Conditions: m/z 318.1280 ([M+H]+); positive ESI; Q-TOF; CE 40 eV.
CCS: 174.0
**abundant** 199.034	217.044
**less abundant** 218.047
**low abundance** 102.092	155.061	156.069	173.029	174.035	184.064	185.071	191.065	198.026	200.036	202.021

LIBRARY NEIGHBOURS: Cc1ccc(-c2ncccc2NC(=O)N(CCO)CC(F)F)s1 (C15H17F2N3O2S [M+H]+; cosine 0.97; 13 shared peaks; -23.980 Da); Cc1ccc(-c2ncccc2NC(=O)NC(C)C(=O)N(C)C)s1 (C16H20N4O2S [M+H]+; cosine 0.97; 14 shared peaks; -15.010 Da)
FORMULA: C16H19N3O2S
FRAGMENTS: 217.044 C11H9N2OS+, 199.034 C11H7N2S+, 184.064 C11H8N2O+
RDBE: 9
SMILES: Cc1cc(-c2ncccc2NC(=O)N(CCO)C2CC2)cs1
NAME: 3-cyclopropyl-3-(2-hydroxyethyl)-1-[2-(5-methylthiophen-3-yl)pyridin-3-yl]urea
